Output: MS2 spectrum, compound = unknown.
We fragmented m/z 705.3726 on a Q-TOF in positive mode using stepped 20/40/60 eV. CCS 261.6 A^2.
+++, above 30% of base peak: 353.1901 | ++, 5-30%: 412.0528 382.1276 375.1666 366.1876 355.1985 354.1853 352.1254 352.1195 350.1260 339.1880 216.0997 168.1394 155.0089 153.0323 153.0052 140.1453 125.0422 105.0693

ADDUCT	[2M+H]+
FORMULA	C18H28N2O3S
SMILES	Cc1ccc(C)c(S(=O)(=O)NC(C)(C)C(=O)NCC2CCCC2)c1
